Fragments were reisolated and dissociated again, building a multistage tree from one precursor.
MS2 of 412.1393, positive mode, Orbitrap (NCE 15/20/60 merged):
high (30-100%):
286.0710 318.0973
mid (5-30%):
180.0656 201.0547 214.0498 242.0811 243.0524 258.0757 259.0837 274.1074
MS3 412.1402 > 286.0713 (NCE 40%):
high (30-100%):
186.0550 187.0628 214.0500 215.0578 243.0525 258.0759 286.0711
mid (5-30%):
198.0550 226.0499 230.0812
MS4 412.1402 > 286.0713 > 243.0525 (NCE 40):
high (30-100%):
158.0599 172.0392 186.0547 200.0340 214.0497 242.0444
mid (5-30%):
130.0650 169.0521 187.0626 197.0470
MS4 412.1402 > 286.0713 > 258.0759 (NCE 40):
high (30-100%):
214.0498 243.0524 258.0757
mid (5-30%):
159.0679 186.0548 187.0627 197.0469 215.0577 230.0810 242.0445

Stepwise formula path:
C22H22NO7+ -(C7H10O2)-> C15H12NO5+ -(C2H3O)-> C13H9NO4+
C22H22NO7+ -(C7H10O2)-> C15H12NO5+ -(CO)-> C14H12NO4+
{"adduct": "[M+H]+", "formula": "C22H21NO7", "smiles": "COC(=O)c1cc(OC)c(OC)cc1NC(=O)c1ccoc1COc1ccccc1"}
